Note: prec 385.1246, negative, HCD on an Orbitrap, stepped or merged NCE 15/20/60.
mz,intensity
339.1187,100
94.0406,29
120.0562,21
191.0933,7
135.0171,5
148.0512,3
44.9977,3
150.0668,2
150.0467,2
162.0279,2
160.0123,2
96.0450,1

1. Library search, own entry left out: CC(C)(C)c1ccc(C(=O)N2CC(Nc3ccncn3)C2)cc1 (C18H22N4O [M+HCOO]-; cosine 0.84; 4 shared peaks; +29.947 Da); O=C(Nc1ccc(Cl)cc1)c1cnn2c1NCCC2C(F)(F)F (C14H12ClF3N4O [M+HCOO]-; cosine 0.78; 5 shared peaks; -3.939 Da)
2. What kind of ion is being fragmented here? [M+HCOO]-
3. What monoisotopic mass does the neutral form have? 340.1259
4. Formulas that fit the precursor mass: C14H15F3N6O (+1.3 ppm), C15H20N2O7 (-1.9 ppm), C11H16F4N6O2 (-2.0 ppm), C21H18F2O2 (-3.2 ppm); 31 CHNOPSFCl formulas within 5 ppm
5. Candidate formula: C14H15F3N6O
6. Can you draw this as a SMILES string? O=C(C1CCc2n[nH]nc2C1)N1CCn2c(cnc2C(F)(F)F)C1
